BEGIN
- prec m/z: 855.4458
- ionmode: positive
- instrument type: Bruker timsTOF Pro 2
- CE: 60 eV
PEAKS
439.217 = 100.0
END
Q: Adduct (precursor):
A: [2M+Na]+
Q: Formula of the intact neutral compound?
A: C24H30F2N2O2
Q: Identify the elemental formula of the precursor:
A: C48H60F4N4NaO4+
